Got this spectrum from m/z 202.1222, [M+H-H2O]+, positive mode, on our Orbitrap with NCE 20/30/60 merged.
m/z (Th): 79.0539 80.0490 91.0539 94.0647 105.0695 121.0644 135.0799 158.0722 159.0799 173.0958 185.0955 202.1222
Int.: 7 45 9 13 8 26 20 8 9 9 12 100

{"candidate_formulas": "C8H18ClN5 (+1.9 ppm), C13H17NO2 (-2.0 ppm)", "formula": "C13H17NO2", "rdbe": "6", "groups": "ketone, methoxy, secondary amine, benzene ring, piperidine", "smiles": "COc1ccc(C(=O)C2CCNCC2)cc1"}
